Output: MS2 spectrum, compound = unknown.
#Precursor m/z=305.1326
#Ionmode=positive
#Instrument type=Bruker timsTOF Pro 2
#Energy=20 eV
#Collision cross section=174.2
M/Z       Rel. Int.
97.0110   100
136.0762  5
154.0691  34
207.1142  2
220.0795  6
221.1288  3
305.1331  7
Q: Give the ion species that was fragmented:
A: [M+H]+
Q: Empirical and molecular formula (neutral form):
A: C16H20N2O2S
Q: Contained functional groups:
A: amide, methoxy, tertiary amine, benzene ring, thiophene
Q: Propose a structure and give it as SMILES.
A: COc1ccccc1NC(=O)C(C)N(C)Cc1cccs1
